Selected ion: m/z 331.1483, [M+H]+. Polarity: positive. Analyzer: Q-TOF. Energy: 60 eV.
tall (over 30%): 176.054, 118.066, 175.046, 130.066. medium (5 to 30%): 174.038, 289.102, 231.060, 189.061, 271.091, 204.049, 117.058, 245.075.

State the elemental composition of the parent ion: C18H23N2O2S+. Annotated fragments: 176.054 C10H10NS+; 175.046 C10H9NS+; 174.038 C10H8NS+. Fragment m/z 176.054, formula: C10H10NS+. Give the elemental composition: C18H22N2O2S. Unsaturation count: 9. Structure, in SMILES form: Cc1cnccc1-c1ccc(C(=O)N2CCC(OC(C)C)C2)s1.
